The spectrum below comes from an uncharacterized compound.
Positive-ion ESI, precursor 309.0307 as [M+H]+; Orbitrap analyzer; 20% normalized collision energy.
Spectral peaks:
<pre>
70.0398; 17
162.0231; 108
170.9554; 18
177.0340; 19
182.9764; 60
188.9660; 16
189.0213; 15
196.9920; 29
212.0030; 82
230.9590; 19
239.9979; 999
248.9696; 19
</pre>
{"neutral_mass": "308.0232", "formula": "C13H10Cl2N4O", "groups": "benzene ring, furan, aryl chloride", "name": "N-{[5-(2,5-dichlorophenyl)-2-furyl]methyl}-4H-1,2,4-triazol-4-amine", "smiles": "c1(CNn2cnnc2)ccc(-c2cc(Cl)ccc2Cl)o1"}
